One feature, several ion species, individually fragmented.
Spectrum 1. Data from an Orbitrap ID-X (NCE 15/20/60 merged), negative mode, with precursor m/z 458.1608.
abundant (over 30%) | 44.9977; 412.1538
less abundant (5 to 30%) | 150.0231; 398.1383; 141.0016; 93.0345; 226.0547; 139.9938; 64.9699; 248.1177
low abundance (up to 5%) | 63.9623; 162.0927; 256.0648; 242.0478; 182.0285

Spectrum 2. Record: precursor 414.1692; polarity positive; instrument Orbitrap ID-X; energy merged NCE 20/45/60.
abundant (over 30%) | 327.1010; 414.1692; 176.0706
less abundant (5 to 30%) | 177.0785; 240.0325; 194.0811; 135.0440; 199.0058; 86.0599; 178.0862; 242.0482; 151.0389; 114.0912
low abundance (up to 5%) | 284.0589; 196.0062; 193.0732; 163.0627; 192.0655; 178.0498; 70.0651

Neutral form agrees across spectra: 413.1626 from 458.1608 as [M+HCOO]-; 413.1619 from 414.1692 as [M+H]+.
1. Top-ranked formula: C18H27N3O6S
2. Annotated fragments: from the [M+HCOO]- precursor, 412.1538 C18H26N3O6S-; 398.1383 C17H24N3O6S-; 226.0547 C10H12NO3S-; 150.0231 C4H8NO3S-; 141.0016 C6H5O2S-
3. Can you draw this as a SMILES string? COc1ccc(S(=O)(=O)N2CCOCC2)cc1C(=O)NCCN1CCOCC1
